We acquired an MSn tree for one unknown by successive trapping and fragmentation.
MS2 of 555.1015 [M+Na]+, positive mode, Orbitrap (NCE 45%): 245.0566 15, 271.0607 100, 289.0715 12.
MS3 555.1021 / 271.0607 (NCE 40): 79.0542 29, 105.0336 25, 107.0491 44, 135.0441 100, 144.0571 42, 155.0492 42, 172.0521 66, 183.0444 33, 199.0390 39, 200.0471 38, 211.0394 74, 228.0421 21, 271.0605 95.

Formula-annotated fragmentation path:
C27H20N2NaO10+, minus C12H9N2NaO5 gives C15H11O5+
formula: C27H20N2O10
name: Dethiosecoemestrin
smiles: COc1ccc(C(=O)OC2C=COC=C3C=C4C(=O)N(C)C(=O)C(=O)N4C32)cc1Oc1cc(C=O)ccc1O
